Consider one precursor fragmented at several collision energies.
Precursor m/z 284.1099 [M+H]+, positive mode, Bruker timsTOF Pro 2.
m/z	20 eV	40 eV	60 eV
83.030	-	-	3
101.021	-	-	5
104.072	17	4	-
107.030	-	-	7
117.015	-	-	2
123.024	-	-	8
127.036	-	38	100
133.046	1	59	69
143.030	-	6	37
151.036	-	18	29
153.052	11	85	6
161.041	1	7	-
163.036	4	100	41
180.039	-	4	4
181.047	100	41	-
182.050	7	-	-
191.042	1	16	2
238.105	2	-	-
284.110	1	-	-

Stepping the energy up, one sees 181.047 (C10H7F2O+) lose its lead to 127.036 (C7H5F2+).
FORMULA: C14H15F2NO3
SMILES: c1cc(C2CC2C(=O)N(C)C(C)C(=O)O)c(F)cc1F
